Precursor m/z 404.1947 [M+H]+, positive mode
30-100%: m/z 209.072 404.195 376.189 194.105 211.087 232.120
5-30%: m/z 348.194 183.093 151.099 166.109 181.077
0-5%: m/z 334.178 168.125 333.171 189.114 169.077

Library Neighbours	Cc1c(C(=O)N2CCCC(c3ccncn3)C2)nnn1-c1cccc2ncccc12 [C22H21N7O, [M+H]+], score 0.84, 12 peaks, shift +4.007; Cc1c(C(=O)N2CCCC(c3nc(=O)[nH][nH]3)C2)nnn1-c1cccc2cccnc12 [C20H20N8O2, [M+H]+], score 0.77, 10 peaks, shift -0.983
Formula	C20H21N9O
Precursor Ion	C20H22N9O+
Smiles	c1(C(=O)N2CCC(c3nnc(N)[nH]3)CC2)nnn(-c2cccc3cccnc23)c1C
Instrument	Bruker timsTOF Pro 2
Collision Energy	20 eV
Ccs	197.5
